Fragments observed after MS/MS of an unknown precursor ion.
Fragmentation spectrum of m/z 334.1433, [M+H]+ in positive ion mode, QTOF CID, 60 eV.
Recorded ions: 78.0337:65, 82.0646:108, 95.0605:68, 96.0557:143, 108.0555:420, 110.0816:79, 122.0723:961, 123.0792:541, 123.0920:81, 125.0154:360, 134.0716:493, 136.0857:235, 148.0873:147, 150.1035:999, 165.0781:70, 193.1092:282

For [M+H]+ the neutral molecule weighs 334.1433 - 1.0073 = 333.1360.
Formula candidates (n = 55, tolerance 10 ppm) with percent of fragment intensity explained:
C11H17F2N7O3 -0.2 ppm, 98%
C13H23N3O5S +0.5 ppm, 98%
C16H20ClN5O +1.2 ppm, 98%
C17H15N7O +6.7 ppm, 98%
The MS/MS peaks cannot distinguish C16H20ClN5O from C17H15N7O. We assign C16H20ClN5O (+1.2 ppm error, RDBE 9).
Proposed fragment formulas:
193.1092 C9H13N4O+, loss of C7H8ClN
136.0857 C7H10N3+, loss of C9H11ClN2O
134.0716 C7H8N3+, loss of C9H13ClN2O
125.0154 C7H6Cl+, loss of C9H15N5O; chlorobenzyl
108.0555 C5H6N3+, loss of C11H15ClN2O
These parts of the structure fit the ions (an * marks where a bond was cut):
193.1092 *C(=O)N1CCC(c2nncn2C)CC1
125.0154 *Cc1ccccc1Cl
Everything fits Cn1cnnc1C1CCN(C(=O)NCc2ccccc2Cl)CC1, a C16H20ClN5O molecule.
